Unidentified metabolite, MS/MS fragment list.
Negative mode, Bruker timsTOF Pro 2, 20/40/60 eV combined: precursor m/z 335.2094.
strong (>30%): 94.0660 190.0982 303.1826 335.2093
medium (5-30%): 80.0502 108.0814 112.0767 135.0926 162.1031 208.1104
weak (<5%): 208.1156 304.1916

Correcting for [M-H]-, the parent compound comes out at 335.2094 + 1.0073 = 336.2167 Da.
At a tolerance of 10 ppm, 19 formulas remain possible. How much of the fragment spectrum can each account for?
C17H28N4O3 +1.6 ppm, 99%
C15H33N2O4P -3.3 ppm, 83%
C13H24N10O +9.6 ppm, 96%
Since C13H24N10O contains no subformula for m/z 304.1916, and C17H28N4O3 yields C16H24N4O2-, the latter is preferred.
Note: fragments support C17H28N4O3 best. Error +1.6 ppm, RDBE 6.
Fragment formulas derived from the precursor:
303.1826 C16H23N4O2-, loss of methanol (CH4O)
190.0982 C10H12N3O-, loss of C7H15NO2
162.1031 C9H12N3-, loss of C8H15NO3
135.0926 C8H11N2-, loss of C9H16N2O3
108.0814 C7H10N-, loss of C10H17N3O3
94.0660 C6H8N-, loss of C11H19N3O3
80.0502 C5H6N-, loss of C12H21N3O3
Structural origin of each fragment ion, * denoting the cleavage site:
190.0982 *C(=O)NCc1c(C2CCC2)cnn1C
162.1031 *NCc1c(C2CCC2)cnn1C
135.0926 *c1c(C2CCC2)cnn1C
Confirmed: COC1(CO)CCCN(C(=O)NCc2c(C3CCC3)cnn2C)C1 (C17H28N4O3).
